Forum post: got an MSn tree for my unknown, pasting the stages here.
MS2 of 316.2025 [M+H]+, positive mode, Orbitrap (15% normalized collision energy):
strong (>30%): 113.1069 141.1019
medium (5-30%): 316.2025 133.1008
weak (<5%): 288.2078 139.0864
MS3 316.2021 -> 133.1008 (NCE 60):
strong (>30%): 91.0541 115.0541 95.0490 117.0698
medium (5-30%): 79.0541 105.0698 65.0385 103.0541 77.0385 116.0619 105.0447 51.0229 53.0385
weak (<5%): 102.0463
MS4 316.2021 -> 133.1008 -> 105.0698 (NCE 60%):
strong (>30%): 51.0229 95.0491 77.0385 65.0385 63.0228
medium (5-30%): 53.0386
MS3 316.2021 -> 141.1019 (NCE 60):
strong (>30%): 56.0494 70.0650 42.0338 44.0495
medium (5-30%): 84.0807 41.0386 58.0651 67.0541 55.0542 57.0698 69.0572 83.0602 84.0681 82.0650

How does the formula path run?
C18H26N3O2+ -(C8H13N3O2)-> C10H13+ -(C2H4)-> C8H9+
C18H26N3O2+ -(C11H13NO)-> C7H13N2O+
Provide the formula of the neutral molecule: C18H25N3O2
Deduced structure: Cc1cccc(C)c1CCNC(=O)N1CCN(C2CC2)C(=O)C1
